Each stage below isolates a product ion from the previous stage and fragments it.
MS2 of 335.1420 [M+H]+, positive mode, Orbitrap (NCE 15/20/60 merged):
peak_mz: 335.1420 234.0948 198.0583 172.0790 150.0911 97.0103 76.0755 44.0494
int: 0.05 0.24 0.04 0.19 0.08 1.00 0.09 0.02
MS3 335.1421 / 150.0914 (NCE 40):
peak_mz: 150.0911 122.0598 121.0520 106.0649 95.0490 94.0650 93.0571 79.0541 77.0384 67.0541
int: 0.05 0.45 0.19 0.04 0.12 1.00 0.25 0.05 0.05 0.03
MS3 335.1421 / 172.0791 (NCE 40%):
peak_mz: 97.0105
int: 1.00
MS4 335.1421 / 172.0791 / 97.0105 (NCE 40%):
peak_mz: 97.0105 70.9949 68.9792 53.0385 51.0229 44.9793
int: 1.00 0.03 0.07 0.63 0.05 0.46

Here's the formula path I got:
C17H23N2O3S+, minus C9H9NO2 gives C8H14NOS+, minus C3H9NO gives C5H5S+
{"formula": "C17H22N2O3S", "smiles": "CCOc1ccccc1NC(=O)N(CCOC)Cc1ccsc1"}
